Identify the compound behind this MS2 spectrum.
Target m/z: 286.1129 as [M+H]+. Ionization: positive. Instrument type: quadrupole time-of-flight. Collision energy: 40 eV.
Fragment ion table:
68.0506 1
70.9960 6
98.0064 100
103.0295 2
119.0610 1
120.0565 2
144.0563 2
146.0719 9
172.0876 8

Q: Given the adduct [M+H]+, what is the neutral mass? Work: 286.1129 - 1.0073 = 285.1056 Da.
My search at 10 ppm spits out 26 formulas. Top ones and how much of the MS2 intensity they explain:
C11H16FN5OS -1.2 ppm, 100%
C8H14F3N5O3 +2.6 ppm, 98%
C14H15N5S +2.8 ppm, 100%
Candidate C14H15N5S preferred (+2.8 ppm, RDBE 10); candidates such as C11H16FN5OS achieve the same coverage only with more heteroatom kinds.
Peak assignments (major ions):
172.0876 C10H10N3+, loss of C4H6N2S
146.0719 C8H8N3+, loss of C6H8N2S
98.0064 C4H4NS+, loss of C10H12N4
The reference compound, N#Cc1ccc(N2CCN(Cc3cncs3)CC2)nc1, has the formula C14H15N5S.
